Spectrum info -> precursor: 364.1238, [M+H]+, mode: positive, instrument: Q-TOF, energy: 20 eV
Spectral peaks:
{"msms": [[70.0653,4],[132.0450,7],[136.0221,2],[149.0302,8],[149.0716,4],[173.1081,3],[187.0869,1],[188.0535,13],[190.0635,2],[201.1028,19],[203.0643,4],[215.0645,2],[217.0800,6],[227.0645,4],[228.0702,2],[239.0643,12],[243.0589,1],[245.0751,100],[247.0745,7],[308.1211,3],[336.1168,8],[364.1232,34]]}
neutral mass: 363.1154
formula: C19H17N5OS
diagnostic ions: 70.0653 = pyrrolinium (proline/pyrrolidine immonium)
groups: amide, benzene ring, pyrrolidine, thiazole
smiles: c1ccc2nnn(CC(=O)N3CCCC3c3nc4ccccc4s3)c2c1
